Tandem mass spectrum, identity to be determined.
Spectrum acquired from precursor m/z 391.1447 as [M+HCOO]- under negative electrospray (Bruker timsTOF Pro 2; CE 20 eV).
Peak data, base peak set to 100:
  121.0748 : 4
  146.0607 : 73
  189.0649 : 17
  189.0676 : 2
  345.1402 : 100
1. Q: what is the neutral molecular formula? C17H22N4O2S
2. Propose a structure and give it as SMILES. CCc1nc(C(C)NC(=O)NCCc2cccc(C(N)=O)c2)cs1
